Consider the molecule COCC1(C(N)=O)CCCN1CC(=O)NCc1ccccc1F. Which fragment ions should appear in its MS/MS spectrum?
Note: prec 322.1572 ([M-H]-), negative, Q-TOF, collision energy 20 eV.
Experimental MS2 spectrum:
strong (>30%): 181.0773
medium (5-30%): 131.0378 179.0613 322.1533
CCS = 178.1
